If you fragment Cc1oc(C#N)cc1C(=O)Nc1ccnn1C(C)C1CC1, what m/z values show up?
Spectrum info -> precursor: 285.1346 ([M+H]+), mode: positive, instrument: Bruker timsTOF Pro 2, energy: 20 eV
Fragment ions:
69.071(11)
108.045(2)
110.036(8)
134.024(4)
190.062(3)
199.062(25)
217.073(100)
285.135(17)
Ion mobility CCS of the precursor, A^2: 174.2
